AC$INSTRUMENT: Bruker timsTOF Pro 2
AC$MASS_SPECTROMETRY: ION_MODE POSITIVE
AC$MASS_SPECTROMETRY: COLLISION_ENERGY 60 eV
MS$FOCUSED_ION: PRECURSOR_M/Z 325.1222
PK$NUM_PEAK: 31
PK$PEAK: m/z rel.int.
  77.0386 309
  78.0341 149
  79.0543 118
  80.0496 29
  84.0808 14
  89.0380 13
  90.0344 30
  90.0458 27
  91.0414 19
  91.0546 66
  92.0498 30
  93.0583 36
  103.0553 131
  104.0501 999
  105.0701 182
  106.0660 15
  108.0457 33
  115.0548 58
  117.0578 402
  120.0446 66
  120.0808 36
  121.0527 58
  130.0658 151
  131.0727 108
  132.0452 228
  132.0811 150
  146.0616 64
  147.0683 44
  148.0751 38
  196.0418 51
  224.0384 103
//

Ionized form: [M+H]+
Neutral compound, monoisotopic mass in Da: 324.1144
Parent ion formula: C15H21N2O4S+
Product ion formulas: 132.0811 C9H10N+; 132.0452 C8H6NO+; 130.0658 C9H8N+; 117.0578 C8H7N+; 104.0501 C7H6N+; 103.0553 C8H7+; 78.0341 C5H4N+; 77.0386 C6H5+
m/z 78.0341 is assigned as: C5H4N+
Which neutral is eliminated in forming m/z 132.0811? C6H11NO4S
Any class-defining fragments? 77.0386 = phenyl
Empirical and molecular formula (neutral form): C15H20N2O4S
In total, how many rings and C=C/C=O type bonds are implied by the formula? 7
Groups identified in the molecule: amide; alcohol; aniline nitrogen; sulfonamide; benzene ring; piperidine
Suggested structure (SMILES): O=C(c1cccc(N2CCCS2(=O)=O)c1)N1CCCC(O)C1
